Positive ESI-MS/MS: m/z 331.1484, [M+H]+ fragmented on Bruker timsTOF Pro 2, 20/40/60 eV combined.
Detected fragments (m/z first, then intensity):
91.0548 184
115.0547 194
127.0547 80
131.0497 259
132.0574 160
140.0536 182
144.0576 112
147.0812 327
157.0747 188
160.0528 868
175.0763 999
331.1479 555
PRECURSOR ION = C18H23N2O2S+
FORMULA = C18H22N2O2S
RDBE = 9
SMILES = COc1ccccc1C1CC1C(=O)NCc1nc(C(C)C)cs1
